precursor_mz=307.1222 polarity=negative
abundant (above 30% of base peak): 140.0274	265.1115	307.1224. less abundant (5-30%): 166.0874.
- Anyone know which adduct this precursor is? [M-H]-
- MolecularFormula: C16H21ClN2O2
- Assigned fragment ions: 265.1115 C14H18ClN2O-, 166.0874 C9H12NO2-, 140.0274 C7H7ClN-
- DBE: 7
- Detected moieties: amide; benzene ring; aryl chloride
- Candidate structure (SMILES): CC(=O)NC(C(=O)Nc1ccc(C)c(Cl)c1)C1CCCC1
- Which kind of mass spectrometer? Bruker timsTOF Pro 2
- CE: 20 eV
- Collision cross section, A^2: 178.5
